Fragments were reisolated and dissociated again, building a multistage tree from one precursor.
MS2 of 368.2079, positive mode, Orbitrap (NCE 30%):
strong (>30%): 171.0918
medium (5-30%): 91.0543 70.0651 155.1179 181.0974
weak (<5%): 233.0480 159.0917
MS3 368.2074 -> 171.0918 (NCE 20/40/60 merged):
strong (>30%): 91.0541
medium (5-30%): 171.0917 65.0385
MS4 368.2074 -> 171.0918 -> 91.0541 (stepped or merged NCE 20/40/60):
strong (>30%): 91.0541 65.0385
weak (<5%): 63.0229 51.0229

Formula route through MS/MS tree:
C20H26N5O2+ -(C9H15N3O2)-> C11H11N2+ -(C4H4N2)-> C7H7+
adduct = [M+H]+
formula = C20H25N5O2
smiles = O=C(NC1CC1)C1CCCN1C(=O)NCc1cnn(Cc2ccccc2)c1
name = N1-[(1-benzyl-1H-pyrazol-4-yl)methyl]-N2-cyclopropylpyrrolidine-1,2-dicarboxamide
